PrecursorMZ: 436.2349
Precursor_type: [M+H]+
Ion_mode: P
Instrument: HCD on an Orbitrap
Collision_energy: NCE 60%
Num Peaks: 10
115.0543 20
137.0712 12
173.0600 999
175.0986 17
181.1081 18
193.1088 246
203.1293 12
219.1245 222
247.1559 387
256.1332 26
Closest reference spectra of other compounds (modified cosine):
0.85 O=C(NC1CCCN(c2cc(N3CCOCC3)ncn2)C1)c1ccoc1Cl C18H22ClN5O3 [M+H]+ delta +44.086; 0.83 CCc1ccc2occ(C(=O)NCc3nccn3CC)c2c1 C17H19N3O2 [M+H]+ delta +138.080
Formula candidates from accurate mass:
C21H30FN5O4 (-1.3 ppm), C24H29N5O3 (+1.3 ppm), C18H31F2N5O5 (-3.9 ppm), C21H35F2NO4S (+4.9 ppm); 49 CHNOPSFCl formulas within 5 ppm
State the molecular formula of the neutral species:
C24H29N5O3
Product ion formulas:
247.1559 C13H19N4O+; 219.1245 C11H15N4O+; 193.1088 C9H13N4O+; 173.0600 C11H9O2+
Structure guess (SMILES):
CCc1ccc2occ(C(=O)NC3CCCN(c4cc(N5CCOCC5)ncn4)C3)c2c1
